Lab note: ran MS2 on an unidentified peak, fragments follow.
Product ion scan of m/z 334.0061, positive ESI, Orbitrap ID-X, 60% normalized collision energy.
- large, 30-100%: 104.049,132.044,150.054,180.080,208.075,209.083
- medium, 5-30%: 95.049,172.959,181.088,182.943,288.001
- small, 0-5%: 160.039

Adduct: [M+H]+
Formula: C15H12BrNO3
Smiles: Nc1c(CC(=O)O)cccc1C(=O)c1ccc(Br)cc1
Name: Bromfenac
